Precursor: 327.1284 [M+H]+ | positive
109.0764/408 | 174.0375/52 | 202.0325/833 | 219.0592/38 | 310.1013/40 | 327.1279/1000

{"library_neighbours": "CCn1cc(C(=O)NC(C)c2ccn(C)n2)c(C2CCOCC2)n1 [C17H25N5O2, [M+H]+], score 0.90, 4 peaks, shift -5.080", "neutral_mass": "326.1201", "candidate_formulas": "C17H18N4OS (+3.0 ppm), C9H19F5N4OS (+3.5 ppm), C13H24ClFN2O2S (-6.1 ppm), C13H21ClF6 (-7.6 ppm), C11H23ClN4O3S (+9.8 ppm); 54 CHNOPSFCl formulas within 10 ppm", "formula": "C17H18N4OS", "groups": "amide, benzene ring, pyrazole, thiazole", "smiles": "Cn1nccc1CCNC(=O)c1cnc(Cc2ccccc2)s1", "instrument": "Bruker timsTOF Pro 2", "collision_energy": "20 eV", "ccs": "183.4"}
